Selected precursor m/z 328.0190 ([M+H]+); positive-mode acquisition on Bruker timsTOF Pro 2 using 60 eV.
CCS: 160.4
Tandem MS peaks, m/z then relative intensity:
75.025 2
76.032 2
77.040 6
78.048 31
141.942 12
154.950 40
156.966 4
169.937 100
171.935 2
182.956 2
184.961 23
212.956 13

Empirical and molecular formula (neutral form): C13H14BrNO4. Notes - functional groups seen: carboxylic acid, amide, methoxy, benzene ring, pyrrolidine, aryl bromide. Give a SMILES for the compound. COc1ccc(Br)c(C(=O)N2CCCC2C(=O)O)c1.
